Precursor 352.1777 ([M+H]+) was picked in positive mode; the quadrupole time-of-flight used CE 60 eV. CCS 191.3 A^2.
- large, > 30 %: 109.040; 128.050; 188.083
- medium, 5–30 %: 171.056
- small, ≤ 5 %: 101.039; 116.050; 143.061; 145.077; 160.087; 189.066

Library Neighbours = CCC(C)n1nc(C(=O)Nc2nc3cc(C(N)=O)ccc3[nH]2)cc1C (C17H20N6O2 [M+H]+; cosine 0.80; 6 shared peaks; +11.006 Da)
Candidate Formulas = C12H26F4N3O2P (+1.6 ppm), C19H21N5O2 (+2.6 ppm), C16H25N5O2S (-7.0 ppm), C17H20F3N5 (+9.5 ppm); 38 CHNOPSFCl formulas within 10 ppm
Formula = C19H21N5O2
Rdbe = 12
Smiles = c1ccc2nc(NC(=O)c3cc(C)n(C(C)(C)C)n3)cc(C(N)=O)c2c1
Name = 2-(1-tert-butyl-5-methyl-1H-pyrazole-3-amido)quinoline-4-carboxamide
